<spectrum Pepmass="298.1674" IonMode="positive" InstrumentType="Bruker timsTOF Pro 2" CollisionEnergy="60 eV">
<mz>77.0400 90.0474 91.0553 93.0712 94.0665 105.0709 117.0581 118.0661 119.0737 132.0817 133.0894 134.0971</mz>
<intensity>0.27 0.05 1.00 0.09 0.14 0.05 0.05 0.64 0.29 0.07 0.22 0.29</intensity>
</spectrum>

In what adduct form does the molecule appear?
[M+H]+
Assigned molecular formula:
C16H19N5O
Anything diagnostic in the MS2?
91.0553 = benzyl/tropylium, 77.0400 = phenyl
Canonical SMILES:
Cc1noc2ncnc(N(C)Cc3cccc(N(C)C)c3)c12
